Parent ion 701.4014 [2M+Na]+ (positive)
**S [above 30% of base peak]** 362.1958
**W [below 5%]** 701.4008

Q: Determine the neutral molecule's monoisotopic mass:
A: 339.2059
Q: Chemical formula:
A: C19H25N5O
Q: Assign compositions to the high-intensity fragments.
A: 362.1958 C19H25N5NaO+
Q: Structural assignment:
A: Cc1ccc2c(c1)N(C(=O)c1nnn(C3CCNCC3)c1C)CCC2
Q: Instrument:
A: Bruker timsTOF Pro 2
Q: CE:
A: stepped 20/40/60 eV
Q: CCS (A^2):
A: 276.0
